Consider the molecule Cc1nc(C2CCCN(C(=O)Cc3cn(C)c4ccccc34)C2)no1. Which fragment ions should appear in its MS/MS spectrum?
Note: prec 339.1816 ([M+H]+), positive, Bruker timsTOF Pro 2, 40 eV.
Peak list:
109.0764 <3>;
126.1032 <9>;
144.0815 <100>;
168.1140 <16>;
172.0762 <3>
